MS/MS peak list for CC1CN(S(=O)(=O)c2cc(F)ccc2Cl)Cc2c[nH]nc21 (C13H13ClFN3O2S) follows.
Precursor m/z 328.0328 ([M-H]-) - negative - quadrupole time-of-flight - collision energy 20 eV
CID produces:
mz:107.061 int:261 C6H7N2-, mz:134.071 int:125 C7H8N3-, mz:182.980 int:63, mz:192.953 int:240 C6H3ClFO2S-, mz:207.964 int:269 C6H4ClFNO2S-, mz:218.956 int:198 C7H3ClFNO2S-, mz:328.033 int:999 C13H12ClFN3O2S-
